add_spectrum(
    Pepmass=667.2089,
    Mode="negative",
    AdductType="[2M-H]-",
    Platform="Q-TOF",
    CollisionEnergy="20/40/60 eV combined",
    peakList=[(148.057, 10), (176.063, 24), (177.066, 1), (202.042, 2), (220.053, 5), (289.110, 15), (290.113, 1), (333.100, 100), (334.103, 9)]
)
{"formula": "C15H15FN4O4", "smiles": "Cc1c(C(=O)N2CCOCC2C(=O)O)nnn1-c1ccc(F)cc1"}
